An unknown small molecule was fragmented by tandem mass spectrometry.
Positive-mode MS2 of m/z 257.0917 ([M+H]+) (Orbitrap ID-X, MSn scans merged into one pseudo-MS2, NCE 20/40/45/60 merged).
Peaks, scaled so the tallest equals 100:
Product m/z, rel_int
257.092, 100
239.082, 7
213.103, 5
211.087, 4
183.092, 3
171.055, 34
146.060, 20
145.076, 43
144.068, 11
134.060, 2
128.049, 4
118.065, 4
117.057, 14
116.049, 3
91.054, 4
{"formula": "C14H12N2O3", "rdbe": "10", "smiles": "O=C(O)C1CC1C(=O)Nc1ccc2ncccc2c1"}
